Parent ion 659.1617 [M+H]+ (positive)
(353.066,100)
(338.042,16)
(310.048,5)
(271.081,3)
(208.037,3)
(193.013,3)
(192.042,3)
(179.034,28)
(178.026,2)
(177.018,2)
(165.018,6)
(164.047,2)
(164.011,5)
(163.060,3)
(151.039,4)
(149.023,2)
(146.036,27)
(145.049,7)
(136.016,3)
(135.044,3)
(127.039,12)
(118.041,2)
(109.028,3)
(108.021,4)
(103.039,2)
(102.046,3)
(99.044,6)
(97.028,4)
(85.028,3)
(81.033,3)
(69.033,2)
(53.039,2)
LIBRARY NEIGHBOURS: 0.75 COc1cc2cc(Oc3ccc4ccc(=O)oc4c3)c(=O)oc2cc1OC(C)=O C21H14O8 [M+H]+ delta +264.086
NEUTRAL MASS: 658.1534
FORMULA: C31H30O16
PRECURSOR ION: C31H31O16+
FRAGMENTS: 353.066 C19H13O7+, 179.034 C9H7O4+, 146.036 C9H6O2+
SMILES: COc1cc2cc(Oc3ccc4ccc(=O)oc4c3)c(=O)oc2cc1OC1OC(COC(=O)CC(C)(O)CC(=O)O)C(O)C(O)C1O
NAME: HY-N8128
MAIN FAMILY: Thymelaeaceae
INSTRUMENT: Orbitrap ID-X, MSn scans merged into one pseudo-MS2
COLLISION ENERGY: NCE 15/20/40/60 merged
